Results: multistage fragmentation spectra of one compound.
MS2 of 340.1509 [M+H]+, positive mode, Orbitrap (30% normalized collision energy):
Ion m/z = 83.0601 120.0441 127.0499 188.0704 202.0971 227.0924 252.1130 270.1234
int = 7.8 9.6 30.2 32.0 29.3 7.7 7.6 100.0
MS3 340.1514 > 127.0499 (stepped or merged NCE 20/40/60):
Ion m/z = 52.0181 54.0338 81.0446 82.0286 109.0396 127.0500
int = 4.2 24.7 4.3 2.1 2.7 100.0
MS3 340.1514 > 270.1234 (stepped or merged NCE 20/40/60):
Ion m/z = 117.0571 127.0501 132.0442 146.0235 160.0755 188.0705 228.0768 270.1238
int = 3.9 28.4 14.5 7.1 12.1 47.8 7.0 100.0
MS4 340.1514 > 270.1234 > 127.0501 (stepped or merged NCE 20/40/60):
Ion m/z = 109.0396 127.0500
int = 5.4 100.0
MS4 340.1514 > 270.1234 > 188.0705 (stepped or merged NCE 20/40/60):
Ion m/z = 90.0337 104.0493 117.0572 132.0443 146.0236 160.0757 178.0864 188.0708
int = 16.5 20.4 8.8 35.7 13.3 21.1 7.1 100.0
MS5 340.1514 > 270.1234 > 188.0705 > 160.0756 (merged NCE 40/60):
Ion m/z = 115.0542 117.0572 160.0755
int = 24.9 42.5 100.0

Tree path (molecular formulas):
C16H18N7O2+ -(CH2N4)-> C15H16N3O2+ -(C4H6N2)-> C11H10NO2+ -(CO)-> C10H10NO+
Formula: C16H17N7O2
Smiles: Cn1ccnc1C(=O)c1cccc(NC(=O)CCCn2cnnn2)c1
